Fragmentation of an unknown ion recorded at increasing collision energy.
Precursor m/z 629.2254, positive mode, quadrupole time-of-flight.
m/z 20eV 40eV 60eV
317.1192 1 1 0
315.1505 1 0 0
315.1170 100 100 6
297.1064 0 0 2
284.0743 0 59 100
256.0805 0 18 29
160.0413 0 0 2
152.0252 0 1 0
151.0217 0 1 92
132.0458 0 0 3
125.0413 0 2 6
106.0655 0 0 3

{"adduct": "[2M+H]+", "fragments": "284.0743 C16H14NO2S+, 256.0805 C15H14NOS+, 151.0217 C8H7OS+", "formula": "C17H18N2O2S", "smiles": "CNC(=O)Cc1ccc(NC(=O)c2cc3c(s2)CCC3)cc1", "name": "N-{4-[(methylcarbamoyl)methyl]phenyl}-4H,5H,6H-cyclopenta[b]thiophene-2-carboxamide"}
